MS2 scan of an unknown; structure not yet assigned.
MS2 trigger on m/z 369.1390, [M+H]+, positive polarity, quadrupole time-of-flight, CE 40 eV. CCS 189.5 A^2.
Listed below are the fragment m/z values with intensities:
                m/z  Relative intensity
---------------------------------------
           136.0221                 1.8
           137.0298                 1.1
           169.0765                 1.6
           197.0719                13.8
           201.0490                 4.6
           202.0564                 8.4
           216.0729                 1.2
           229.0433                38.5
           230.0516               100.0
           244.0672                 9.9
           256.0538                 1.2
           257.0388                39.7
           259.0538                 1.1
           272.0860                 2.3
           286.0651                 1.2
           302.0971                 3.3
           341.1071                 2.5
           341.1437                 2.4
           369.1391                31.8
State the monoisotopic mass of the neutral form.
368.1307
Assign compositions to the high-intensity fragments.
257.0388 C13H9N2O2S+; 230.0516 C12H10N2OS+; 229.0433 C12H9N2OS+; 202.0564 C11H10N2S+; 201.0490 C11H9N2S+
What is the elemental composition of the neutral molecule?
C19H20N4O2S
Total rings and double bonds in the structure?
12
Groups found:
amide, nitrile, furan, thiophene, pyrimidine
Compound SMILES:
CCN(CC(C)C#N)C(=O)c1sc2nc(-c3ccco3)nc(C)c2c1C
